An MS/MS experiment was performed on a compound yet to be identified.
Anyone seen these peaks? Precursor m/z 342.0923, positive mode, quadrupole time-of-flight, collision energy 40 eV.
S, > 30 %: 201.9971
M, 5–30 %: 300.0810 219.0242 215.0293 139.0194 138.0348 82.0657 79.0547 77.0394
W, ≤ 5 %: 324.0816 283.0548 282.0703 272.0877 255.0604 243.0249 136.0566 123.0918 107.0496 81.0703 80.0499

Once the [M+H]+ adduct is accounted for, M = 342.0923 - 1.0073 = 341.0850 Da.
Formula: C14H16FN3O4S, +1.4 ppm, RDBE 8 (one of 85 candidates at 10 ppm).
MS2 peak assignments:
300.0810 C12H15FN3O3S+, loss of C2H2O
219.0242 C7H8FN2O3S+, loss of C7H9NO
215.0293 C8H8FN2O2S+, loss of C6H9NO2
201.9971 C7H5FNO3S+, loss of C7H12N2O
138.0348 C7H5FNO+, loss of C7H12N2O3S
82.0657 C5H8N+, loss of C9H9FN2O4S
81.0703 C6H9+, loss of C8H8FN3O4S
80.0499 C5H6N+, loss of C9H11FN2O4S
79.0547 C6H7+, loss of C8H10FN3O4S
Observed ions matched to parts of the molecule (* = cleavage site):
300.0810 *NCC1CCC(*)N1C(=O)c1ccc(S(N)(=O)=O)cc1F
219.0242 *N(*)C(=O)c1ccc(S(N)(=O)=O)cc1F
201.9971 *C(=O)c1ccc(S(N)(=O)=O)cc1F
Solution: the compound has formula C14H16FN3O4S and SMILES c1c(S(N)(=O)=O)ccc(C(=O)N2C3CCC2CC(=O)NC3)c1F.
